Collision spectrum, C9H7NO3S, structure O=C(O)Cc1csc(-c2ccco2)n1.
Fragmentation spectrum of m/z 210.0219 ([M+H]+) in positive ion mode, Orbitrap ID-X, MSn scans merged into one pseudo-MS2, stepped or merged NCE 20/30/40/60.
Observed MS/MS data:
{44.9793, 23}
{70.9948, 57}
{94.0287, 3}
{136.0216, 2}
{164.0165, 100}
{210.0224, 16}
